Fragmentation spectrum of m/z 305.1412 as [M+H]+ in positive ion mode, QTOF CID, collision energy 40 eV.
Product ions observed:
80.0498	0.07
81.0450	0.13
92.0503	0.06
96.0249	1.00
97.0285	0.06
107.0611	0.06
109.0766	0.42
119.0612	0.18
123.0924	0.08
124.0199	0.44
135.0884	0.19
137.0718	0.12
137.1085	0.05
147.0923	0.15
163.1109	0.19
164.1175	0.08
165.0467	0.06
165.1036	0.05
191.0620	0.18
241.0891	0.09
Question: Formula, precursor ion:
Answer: C15H18FN4O2+
Question: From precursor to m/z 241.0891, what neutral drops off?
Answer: C2H8O2
Question: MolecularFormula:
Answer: C15H17FN4O2
Question: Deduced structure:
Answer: CCn1cc(C2OCCC2NC(=O)c2ccc(F)cn2)cn1
